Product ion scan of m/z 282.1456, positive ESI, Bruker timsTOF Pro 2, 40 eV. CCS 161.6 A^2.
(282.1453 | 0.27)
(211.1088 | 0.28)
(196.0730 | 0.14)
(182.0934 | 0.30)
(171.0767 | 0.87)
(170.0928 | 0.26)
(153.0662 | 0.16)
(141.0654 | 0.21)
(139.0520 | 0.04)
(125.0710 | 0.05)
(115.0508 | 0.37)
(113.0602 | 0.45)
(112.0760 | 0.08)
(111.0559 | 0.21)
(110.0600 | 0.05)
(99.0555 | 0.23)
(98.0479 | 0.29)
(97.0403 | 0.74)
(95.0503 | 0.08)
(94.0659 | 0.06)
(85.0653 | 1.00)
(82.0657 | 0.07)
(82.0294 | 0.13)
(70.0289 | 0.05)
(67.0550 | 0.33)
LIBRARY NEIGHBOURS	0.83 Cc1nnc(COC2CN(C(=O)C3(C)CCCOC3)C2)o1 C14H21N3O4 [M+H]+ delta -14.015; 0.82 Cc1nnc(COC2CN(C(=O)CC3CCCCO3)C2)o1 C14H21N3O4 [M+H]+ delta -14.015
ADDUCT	[M+H]+
NEUTRAL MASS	281.1376
FORMULA	C13H19N3O4
SMILES	Cc1nnc(COC2CN(C(=O)C3CCCOC3)C2)o1
